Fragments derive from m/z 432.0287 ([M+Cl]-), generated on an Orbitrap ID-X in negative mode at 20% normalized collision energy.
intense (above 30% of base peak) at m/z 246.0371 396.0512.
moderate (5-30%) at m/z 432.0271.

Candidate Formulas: C21H11ClF3N3 (-0.2 ppm), C18H14F3NO4S (-0.7 ppm), C9H15ClF3N5O7 (-4.8 ppm); 100 CHNOPSFCl formulas within 5 ppm
Formula: C18H14F3NO4S
Precursor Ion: C18H14ClF3NO4S-
Fragments: 396.0512 C18H13F3NO4S-; 246.0371 C13H6F2NO2-
Neutral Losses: ClH (hydrogen chloride) to 396.0512
Smiles: O=C(NCC(O)c1ccc(-c2cccs2)o1)c1ccc(OC(F)(F)F)cc1
